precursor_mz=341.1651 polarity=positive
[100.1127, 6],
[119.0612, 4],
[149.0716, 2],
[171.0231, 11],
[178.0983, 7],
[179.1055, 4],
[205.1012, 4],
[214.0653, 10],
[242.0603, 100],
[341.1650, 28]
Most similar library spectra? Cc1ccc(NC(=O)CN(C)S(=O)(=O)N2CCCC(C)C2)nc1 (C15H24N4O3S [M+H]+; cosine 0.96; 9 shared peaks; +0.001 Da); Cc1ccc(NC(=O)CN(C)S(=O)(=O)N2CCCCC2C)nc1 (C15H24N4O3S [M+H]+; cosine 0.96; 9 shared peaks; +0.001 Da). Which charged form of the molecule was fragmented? [M+H]+. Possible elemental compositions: C23H20N2O (+0.8 ppm), C15H24N4O3S (+2.7 ppm), C12H20N8O4 (-8.6 ppm); 46 CHNOPSFCl formulas within 10 ppm. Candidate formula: C15H24N4O3S. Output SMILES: C1CCN(S(=O)(=O)N(C)CC(=O)Nc2cccc(C)n2)CC1C. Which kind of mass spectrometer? Bruker timsTOF Pro 2. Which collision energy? 20 eV. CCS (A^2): 180.6.
